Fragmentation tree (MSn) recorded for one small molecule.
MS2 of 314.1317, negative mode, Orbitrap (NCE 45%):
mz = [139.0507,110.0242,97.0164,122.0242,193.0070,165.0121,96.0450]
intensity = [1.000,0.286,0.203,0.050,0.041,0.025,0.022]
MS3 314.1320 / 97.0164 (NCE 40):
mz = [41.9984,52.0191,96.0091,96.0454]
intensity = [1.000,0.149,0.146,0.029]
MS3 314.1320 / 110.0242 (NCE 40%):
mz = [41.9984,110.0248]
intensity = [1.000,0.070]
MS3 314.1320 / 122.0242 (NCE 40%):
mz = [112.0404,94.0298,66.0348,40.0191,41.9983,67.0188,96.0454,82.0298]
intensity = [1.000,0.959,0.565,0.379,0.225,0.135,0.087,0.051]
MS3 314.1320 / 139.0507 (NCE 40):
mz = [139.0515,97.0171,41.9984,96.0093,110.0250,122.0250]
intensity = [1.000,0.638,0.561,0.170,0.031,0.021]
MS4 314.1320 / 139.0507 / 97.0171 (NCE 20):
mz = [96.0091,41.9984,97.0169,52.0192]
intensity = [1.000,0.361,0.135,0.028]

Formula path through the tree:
C14H18F2N3O3-, minus C10H15F2N2O gives C4H3NO2-
C14H18F2N3O3-, minus C9H14F2N2O gives C5H4NO2-
C14H18F2N3O3-, minus C8H14F2N2O gives C6H4NO2-
C14H18F2N3O3-, minus C8H11F2NO gives C6H7N2O2-, minus C2H4N gives C4H3NO2-
So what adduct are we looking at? [M-H]-. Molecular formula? C14H19F2N3O3. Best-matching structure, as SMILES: O=C1NC(=O)C2CN(C(=O)NCC3CCCCC3(F)F)CC12.
